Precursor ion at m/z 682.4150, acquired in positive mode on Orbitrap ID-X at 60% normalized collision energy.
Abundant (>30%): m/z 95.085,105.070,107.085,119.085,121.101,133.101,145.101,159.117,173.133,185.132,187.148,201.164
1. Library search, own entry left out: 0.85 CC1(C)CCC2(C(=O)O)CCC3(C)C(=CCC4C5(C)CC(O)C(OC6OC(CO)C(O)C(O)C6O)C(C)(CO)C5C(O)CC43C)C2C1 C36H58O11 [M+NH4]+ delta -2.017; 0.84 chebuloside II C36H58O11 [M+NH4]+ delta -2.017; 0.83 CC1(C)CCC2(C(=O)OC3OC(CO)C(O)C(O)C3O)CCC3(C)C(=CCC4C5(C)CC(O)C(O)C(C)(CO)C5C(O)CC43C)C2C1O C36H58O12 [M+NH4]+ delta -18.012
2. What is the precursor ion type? [M+NH4]+
3. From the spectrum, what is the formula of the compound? C36H56O11
4. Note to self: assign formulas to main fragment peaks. 187.148 C14H19+, 185.132 C14H17+, 145.101 C11H13+, 133.101 C10H13+, 121.101 C9H13+, 119.085 C9H11+, 107.085 C8H11+, 95.085 C7H11+
5. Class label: Lipids and lipid-like molecules > Prenol lipids > Triterpenoids
6. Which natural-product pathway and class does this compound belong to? Terpenoids > Triterpenoids
7. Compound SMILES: CC1(C)CCC2(C(=O)OC3OC(CO)C(O)C(O)C3O)CCC3(C)C(=CCC4C5(C)CCC(O)C(C)(C(=O)O)C5CCC43C)C2C1O
8. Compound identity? Ilexhainanoside D
